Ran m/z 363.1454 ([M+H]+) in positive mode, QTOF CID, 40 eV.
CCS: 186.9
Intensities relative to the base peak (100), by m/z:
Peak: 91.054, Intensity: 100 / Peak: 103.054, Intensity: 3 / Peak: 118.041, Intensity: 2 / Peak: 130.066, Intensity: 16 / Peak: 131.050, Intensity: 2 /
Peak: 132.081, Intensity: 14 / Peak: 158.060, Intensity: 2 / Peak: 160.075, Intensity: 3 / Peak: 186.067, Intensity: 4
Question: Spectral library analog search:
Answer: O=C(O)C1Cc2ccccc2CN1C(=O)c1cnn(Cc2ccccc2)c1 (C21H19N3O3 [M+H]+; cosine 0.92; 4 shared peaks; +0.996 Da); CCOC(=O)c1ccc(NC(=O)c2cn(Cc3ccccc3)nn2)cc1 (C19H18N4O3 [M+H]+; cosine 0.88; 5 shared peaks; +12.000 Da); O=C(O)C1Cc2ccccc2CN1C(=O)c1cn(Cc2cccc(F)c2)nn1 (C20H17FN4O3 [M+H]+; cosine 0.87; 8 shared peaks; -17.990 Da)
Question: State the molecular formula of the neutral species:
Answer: C20H18N4O3
Question: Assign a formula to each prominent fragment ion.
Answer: 186.067 C10H8N3O+; 132.081 C9H10N+; 130.066 C9H8N+; 91.054 C7H7+
Question: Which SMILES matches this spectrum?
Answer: O=C(O)C1Cc2ccccc2CN1C(=O)c1cn(Cc2ccccc2)nn1
